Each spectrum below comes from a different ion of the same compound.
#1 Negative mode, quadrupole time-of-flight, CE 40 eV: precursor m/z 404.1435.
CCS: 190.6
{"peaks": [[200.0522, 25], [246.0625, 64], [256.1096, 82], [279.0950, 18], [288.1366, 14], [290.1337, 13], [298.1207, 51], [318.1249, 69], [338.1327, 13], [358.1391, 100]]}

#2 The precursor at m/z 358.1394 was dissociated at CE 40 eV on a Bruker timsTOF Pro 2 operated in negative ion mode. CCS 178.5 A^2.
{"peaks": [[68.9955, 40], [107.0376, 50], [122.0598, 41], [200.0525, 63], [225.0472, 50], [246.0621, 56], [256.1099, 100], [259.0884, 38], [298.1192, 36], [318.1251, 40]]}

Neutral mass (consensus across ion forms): 359.1453 from 404.1435 as [M+HCOO]-, 359.1467 from 358.1394 as [M-H]-
Formula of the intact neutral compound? C16H20F3N3O3. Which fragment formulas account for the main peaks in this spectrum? from the [M-H]- precursor, 318.1251 C16H17FN3O3-; 246.0621 C10H9F3N2O2-; 200.0525 C9H8F2NO2-; 122.0598 C7H8NO-; 107.0376 C6H5NO-. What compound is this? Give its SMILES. FC(F)(F)C1CCC(NC(C)=O)CN1C(=O)c1cc(C)nc(OC)c1.
